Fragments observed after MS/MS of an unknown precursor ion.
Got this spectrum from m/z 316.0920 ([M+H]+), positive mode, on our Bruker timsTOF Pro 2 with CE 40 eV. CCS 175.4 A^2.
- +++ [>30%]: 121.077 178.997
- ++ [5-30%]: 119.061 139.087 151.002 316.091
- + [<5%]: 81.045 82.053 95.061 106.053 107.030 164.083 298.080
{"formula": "C16H14FN3OS", "smiles": "N(C(=O)c1cc2c(F)cccc2s1)C1CCc2nccn2C1", "name": "4-fluoro-N-{5H,6H,7H,8H-imidazo[1,2-a]pyridin-6-yl}-1-benzothiophene-2-carboxamide"}
